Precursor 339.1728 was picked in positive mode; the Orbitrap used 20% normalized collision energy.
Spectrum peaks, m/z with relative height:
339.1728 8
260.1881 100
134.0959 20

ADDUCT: [M+H]+
NEUTRAL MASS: 338.1664
FORMULA: C17H26N2O3S
SMILES: Cc1cccc(N(CC(=O)N2CCCCCC2)S(C)(=O)=O)c1C
